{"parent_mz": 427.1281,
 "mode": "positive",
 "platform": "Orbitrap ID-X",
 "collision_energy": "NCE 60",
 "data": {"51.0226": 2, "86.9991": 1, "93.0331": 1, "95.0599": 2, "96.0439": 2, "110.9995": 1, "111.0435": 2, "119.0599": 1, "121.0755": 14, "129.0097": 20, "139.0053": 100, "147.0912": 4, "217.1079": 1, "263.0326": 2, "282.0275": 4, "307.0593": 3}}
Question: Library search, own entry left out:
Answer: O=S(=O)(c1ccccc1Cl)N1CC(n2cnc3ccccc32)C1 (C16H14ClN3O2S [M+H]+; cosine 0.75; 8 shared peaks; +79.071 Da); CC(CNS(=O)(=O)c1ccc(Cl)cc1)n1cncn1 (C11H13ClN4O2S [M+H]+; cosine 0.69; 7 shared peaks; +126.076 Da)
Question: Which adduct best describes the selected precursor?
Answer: [M+H]+
Question: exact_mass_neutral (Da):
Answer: 426.1207
Question: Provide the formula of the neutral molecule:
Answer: C20H19ClN6O3
Question: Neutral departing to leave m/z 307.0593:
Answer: C7H8N2
Question: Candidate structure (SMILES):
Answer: Cn1c(=O)c(C(=O)N2CCN(c3ccccn3)CC2)nn(-c2ccc(Cl)cc2)c1=O
